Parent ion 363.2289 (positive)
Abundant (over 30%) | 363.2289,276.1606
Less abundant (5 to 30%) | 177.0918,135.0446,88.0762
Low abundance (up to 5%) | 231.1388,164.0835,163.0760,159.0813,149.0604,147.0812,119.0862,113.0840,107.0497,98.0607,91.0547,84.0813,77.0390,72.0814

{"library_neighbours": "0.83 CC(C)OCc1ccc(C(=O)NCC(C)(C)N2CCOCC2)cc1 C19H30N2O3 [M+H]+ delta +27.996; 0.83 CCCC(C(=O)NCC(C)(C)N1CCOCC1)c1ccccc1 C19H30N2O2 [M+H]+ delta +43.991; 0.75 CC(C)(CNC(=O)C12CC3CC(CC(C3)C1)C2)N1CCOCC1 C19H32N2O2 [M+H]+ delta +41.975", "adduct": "[M+H]+", "neutral_mass": "362.2206", "formula": "C20H30N2O4", "diagnostic_ions": "91.0547 = benzyl/tropylium", "name": "2-[(2,2-dimethyl-2,3-dihydro-1-benzofuran-7-yl)oxy]-N-[2-methyl-2-(morpholin-4-yl)propyl]acetamide", "smiles": "CC1(C)Cc2cccc(OCC(=O)NCC(C)(C)N3CCOCC3)c2O1", "instrument": "Bruker timsTOF Pro 2", "collision_energy": "stepped 20/40/60 eV", "ccs": "188.0"}
